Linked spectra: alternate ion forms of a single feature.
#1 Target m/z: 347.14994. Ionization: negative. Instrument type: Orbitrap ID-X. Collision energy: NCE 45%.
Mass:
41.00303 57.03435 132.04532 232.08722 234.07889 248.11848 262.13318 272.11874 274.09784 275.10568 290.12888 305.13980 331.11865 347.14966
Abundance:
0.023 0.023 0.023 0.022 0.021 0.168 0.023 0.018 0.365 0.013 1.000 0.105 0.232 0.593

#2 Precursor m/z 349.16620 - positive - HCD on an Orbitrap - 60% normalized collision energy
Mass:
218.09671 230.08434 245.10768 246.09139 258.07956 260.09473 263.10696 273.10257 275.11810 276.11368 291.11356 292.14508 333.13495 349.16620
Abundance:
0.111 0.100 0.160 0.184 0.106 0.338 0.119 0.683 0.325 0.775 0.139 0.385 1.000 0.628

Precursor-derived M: 348.1572 from 347.14994 as [M-H]-; 348.1589 from 349.16620 as [M+H]+.
Give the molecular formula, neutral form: C20H20N4O2. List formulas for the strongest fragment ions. from the [M-H]- precursor, 331.11865 C19H15N4O2-, 305.13980 C18H17N4O-, 290.12888 C18H16N3O-, 274.09784 C17H12N3O-, 248.11848 C16H14N3-. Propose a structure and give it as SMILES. CCc1c(-c2ccc(C(=O)NC)nc2)cnc(N)c1-c1ccc(O)cc1.
